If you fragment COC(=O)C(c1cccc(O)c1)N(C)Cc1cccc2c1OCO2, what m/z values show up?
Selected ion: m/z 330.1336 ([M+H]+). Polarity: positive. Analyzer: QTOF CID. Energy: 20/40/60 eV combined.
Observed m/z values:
STRONG, >30%:
135.045 [C8H7O2+]
MEDIUM, 5-30%:
77.039 [C6H5+], 79.055 [C6H7+], 105.034 [C7H5O+], 330.134 [C18H20NO5+]
WEAK, <5%:
239.071 [C15H11O3+]
CCS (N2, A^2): 174.7
